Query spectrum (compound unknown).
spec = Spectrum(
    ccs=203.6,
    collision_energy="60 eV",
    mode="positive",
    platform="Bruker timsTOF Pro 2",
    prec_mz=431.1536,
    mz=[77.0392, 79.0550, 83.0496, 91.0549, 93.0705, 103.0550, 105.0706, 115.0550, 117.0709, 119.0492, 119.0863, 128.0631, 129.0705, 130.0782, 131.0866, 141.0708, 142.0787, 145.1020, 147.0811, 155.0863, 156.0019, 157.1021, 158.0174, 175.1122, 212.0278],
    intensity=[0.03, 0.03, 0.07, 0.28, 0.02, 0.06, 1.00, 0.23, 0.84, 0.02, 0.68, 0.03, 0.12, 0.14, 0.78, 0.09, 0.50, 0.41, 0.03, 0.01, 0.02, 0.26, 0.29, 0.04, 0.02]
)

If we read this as [M+H]+, the neutral should be 431.1536 - 1.0073 = 430.1463 Da.
Mass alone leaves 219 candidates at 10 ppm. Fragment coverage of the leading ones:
C24H22N4O2S -0.1 ppm, 100%
C16H18N10O5 +0.4 ppm, 100%
C23H24ClFN2O3 +0.9 ppm, 100%
C17H22N10S2 -1.6 ppm, 100%
The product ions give C23H24ClFN2O3 and C16H18N10O5 the same support; formula: C23H24ClFN2O3 (+0.9 ppm, RDBE 12).
Breaking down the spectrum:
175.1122 C12H15O+, loss of C11H10ClFN2O2
158.0174 C7H6ClFN+, loss of C16H19NO3
130.0782 C10H10+, loss of C13H15ClFN2O3
83.0496 C5H7O+, loss of C18H18ClFN2O2
Fragmentation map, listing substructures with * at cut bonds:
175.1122 *C1(c2ccccc2C)CCOCC1
158.0174 *CN(*)c1ccc(Cl)c(F)c1
83.0496 *C1(*)CCOCC1
With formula C23H24ClFN2O3, the structure that explains the spectrum is Cc1ccccc1C1(C(=O)NC2CCN(c3ccc(Cl)c(F)c3)C2=O)CCOCC1.
